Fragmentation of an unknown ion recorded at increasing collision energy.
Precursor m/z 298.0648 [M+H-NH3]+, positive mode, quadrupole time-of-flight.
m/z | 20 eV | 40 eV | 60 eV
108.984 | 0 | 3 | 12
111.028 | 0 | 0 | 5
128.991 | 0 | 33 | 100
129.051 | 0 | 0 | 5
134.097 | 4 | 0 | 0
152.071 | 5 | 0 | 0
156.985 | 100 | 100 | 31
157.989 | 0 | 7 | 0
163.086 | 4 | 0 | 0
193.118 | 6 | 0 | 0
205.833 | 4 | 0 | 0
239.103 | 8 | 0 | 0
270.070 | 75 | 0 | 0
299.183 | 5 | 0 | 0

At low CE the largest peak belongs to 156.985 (C7H3ClFO+); by high CE, 128.991 (C6H3ClF+) is largest.
FORMULA: C14H16ClFN2O3
SMILES: COCC1(C(N)=O)CCCN1C(=O)c1ccc(Cl)c(F)c1
NAME: 1-(4-chloro-3-fluorobenzoyl)-2-(methoxymethyl)pyrrolidine-2-carboxamide
